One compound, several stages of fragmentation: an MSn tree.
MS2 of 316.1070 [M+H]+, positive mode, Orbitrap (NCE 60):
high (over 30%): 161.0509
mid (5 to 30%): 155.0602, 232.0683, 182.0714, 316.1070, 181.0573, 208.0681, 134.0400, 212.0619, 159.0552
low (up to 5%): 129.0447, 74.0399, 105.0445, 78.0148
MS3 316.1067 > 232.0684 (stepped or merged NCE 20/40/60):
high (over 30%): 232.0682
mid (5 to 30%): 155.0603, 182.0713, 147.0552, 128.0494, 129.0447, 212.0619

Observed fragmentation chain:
C14H14F4N3O+ -(C2H6F2O)-> C12H8F2N3+
Question: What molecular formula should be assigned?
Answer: C14H13F4N3O
Question: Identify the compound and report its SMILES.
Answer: FC(F)c1nc(N2CCOC(C(F)F)C2)c2ccccc2n1
